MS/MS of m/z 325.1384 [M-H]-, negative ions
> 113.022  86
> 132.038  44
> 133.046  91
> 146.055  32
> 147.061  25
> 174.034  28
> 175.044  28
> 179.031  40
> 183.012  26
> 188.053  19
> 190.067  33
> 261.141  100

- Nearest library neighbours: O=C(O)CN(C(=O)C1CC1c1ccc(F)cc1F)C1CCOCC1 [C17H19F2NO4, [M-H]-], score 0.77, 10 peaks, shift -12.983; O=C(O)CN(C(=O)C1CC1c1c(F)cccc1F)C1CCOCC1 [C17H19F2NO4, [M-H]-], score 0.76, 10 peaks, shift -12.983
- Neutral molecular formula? C16H20F2N2O3
- Present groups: carboxylic acid, amide, tertiary amine, benzene ring, aryl fluoride
- Annotation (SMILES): CN(C)CCN(CC(=O)O)C(=O)C1CC1c1cccc(F)c1F
- Instrument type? Bruker timsTOF Pro 2
- Collision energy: 40 eV
- CCS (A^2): 188.9
